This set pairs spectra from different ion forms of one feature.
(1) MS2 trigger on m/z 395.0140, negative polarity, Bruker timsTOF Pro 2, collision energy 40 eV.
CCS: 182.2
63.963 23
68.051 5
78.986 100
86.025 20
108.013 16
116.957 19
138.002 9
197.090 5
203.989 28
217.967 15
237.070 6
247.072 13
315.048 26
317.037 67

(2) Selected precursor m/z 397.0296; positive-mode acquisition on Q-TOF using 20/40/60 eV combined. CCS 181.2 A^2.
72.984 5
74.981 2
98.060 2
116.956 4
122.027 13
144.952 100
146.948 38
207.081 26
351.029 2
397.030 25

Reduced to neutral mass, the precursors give 396.0213 from 395.0140 as [M-H]-; 396.0223 from 397.0296 as [M+H]+.
1. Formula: C13H17ClN2O6S2
2. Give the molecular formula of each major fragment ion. from the [M-H]- precursor, 317.037 C12H14ClN2O4S-; 315.048 C12H15N2O4S2-; 203.989 C7H7ClNO2S-; 78.986 CH3O2S-; 63.963 O2S-
3. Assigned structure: c1(C(=O)N2CCOC(CN(CC(=O)O)S(C)(=O)=O)C2)ccc(Cl)s1
